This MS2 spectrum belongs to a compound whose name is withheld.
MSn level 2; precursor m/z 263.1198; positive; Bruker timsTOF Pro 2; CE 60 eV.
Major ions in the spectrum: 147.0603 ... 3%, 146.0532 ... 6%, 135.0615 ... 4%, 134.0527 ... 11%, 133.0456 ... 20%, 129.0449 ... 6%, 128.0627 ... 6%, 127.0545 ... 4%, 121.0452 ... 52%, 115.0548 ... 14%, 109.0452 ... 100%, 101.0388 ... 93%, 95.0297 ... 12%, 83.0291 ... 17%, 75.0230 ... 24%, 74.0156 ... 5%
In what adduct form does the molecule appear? [M+H]+
Top-ranked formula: C14H15FN2O2
Annotated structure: c1ccc(F)cc1C1(c2nc(CCO)no2)CCC1
